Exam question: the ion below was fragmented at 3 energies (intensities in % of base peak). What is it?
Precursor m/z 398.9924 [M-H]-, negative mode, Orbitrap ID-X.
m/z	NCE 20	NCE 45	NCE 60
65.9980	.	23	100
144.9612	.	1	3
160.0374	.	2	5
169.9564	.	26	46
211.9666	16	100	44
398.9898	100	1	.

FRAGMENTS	211.9666 C9H4Cl2NO-, 65.9980 C3NO-
FORMULA	C17H9Cl2F3N2O2
SMILES	N#CC(C(=O)Nc1ccc(C(F)(F)F)cc1)=C(O)c1cc(Cl)cc(Cl)c1
NAME	TPC2-A1-N
